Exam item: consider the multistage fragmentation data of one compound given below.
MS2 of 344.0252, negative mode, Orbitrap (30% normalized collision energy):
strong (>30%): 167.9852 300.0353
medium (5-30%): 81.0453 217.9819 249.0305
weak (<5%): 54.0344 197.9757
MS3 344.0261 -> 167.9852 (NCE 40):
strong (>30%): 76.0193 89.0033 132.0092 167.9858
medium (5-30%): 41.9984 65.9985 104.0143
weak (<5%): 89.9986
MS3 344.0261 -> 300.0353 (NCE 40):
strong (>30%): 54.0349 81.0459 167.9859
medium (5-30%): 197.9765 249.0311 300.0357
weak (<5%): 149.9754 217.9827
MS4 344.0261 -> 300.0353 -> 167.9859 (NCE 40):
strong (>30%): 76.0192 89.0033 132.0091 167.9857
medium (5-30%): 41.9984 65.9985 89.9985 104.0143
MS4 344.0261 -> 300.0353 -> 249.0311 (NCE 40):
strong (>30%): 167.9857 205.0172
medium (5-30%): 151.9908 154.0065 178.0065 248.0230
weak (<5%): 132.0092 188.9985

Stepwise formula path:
C13H9ClF2N3O4- -(C6H6F2N2O2)-> C7H3ClNO2-
C13H9ClF2N3O4- -(CO2)-> C12H9ClF2N3O2- -(C5H6F2N2)-> C7H3ClNO2-
C13H9ClF2N3O4- -(CO2)-> C12H9ClF2N3O2- -(CHF2)-> C11H8ClN3O2-
Question: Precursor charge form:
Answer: [M-H]-
Question: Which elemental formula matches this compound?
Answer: C13H10ClF2N3O4
Question: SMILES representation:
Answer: Cn1ncc(C(=O)O)c1C(=O)Nc1ccc(OC(F)F)c(Cl)c1
